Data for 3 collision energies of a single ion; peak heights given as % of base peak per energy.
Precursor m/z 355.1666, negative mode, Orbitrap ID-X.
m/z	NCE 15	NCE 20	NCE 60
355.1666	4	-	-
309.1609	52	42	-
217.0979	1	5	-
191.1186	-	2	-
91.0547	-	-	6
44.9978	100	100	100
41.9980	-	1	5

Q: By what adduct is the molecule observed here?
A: [M+HCOO]-
Q: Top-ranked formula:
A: C19H22N2O2
Q: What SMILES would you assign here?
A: O=C(Cc1ccccc1)NCCCNC(=O)Cc1ccccc1
